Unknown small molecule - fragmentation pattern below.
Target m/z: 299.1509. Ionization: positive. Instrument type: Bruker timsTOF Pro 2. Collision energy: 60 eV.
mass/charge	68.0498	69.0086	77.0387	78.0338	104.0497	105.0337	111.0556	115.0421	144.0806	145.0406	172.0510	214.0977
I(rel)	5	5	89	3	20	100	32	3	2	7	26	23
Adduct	[M+H]+
Formula	C16H18N4O2
Smiles	c1cccc(-c2nc(N3CCCC3C(=O)NC3CC3)no2)c1
